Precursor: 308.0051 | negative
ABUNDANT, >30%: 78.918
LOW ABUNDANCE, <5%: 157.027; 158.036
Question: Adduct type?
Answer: [M-H]-
Question: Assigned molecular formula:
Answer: C12H12BrN3O2
Question: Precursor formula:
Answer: C12H11BrN3O2-
Question: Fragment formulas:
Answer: 78.918 Br-
Question: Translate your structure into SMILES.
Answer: O=C(Nc1ncc2[nH]ccc2c1Br)C1CCCO1
Question: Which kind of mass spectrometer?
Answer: Bruker timsTOF Pro 2
Question: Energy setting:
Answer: 60 eV
Question: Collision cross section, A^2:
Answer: 168.1
